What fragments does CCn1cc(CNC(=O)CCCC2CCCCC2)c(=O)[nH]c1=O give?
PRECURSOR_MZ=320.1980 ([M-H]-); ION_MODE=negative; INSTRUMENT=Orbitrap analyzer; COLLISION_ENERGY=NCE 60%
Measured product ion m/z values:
High, > 30 % | 41.9981 [CNO-] 96.0451 [C5H6NO-]
Mid, 5–30 % | 81.0216
Low, ≤ 5 % | 68.0501 [C4H6N-]
